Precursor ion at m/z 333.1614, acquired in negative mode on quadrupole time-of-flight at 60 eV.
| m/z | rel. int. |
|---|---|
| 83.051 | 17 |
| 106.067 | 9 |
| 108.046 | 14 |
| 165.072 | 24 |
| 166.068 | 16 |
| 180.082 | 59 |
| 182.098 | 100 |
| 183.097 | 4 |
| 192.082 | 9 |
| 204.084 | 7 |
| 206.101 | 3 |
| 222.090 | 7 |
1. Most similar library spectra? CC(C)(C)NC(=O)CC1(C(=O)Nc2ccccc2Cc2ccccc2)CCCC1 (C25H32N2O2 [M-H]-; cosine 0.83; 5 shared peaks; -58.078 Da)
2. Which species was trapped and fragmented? [M-H]-
3. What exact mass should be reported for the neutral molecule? 334.1681
4. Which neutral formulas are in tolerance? C21H22N2O2 (+1.6 ppm), C9H25F2N6O3P (-2.1 ppm), C13H23F5N2O2 (+2.1 ppm), C14H27FN4S2 (+7.7 ppm); 39 CHNOPSFCl formulas within 10 ppm
5. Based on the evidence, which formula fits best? C21H22N2O2
6. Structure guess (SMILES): Cc1noc(C)c1CCC(=O)Nc1ccccc1Cc1ccccc1
